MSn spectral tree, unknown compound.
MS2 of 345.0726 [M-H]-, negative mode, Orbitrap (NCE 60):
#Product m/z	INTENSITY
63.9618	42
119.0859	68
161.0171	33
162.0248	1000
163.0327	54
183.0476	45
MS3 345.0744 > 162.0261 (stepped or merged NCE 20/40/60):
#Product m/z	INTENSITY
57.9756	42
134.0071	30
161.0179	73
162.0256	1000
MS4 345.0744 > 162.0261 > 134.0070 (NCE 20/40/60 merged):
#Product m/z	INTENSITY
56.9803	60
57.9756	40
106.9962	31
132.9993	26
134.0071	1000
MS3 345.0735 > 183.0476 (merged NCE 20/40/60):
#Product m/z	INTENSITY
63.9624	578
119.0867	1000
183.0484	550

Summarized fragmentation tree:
C17H17N2O2S2- -(C9H11O2S)-> C8H6N2S- -(CH2N)-> C7H4NS-
C17H17N2O2S2- -(C8H6N2S)-> C9H11O2S-
Question: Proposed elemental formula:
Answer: C17H18N2O2S2
Question: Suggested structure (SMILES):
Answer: Cc1cc(C)c(S(=O)(=O)Nc2nc3c(C)cccc3s2)c(C)c1
Question: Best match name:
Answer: 2,4,6-trimethyl-N-(4-methyl-1,3-benzothiazol-2-yl)benzenesulfonamide
